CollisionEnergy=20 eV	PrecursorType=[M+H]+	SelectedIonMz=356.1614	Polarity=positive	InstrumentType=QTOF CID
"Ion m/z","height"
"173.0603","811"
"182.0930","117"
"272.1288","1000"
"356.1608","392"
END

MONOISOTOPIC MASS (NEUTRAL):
355.1532
What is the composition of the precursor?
C19H22N3O4+
Which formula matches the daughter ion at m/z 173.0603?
C11H9O2+
Neutral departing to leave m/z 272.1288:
C3H4N2O
Molecular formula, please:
C19H21N3O4
Rings/DBs:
11
Moieties:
amide; methoxy; benzene ring; pyrrolidine; furan
Please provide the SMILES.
COC1CC(c2nnc(C)o2)N(C(=O)c2cc3cc(C)c(C)cc3o2)C1
